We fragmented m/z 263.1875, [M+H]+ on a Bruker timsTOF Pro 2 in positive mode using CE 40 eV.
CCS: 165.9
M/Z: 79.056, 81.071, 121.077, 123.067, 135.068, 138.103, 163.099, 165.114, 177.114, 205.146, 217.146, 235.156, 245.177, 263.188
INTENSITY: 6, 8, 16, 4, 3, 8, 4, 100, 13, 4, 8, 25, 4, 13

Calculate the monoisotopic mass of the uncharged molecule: 262.1794
What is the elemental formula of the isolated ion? C14H23N4O+
Fragment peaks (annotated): 235.156 C12H19N4O+, 217.146 C12H17N4+, 177.114 C9H13N4+, 165.114 C8H13N4+, 81.071 C6H9+
Calculated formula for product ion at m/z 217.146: C12H17N4+
Losses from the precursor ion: C2H4 (ethylene) to 235.156
MolecularFormula: C14H22N4O
Unsaturation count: 6
Which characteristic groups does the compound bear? alcohol; aniline nitrogen; pyrrolidine; pyrimidine
Candidate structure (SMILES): C1CCC1(CO)CNc1cc(N2CCCC2)ncn1
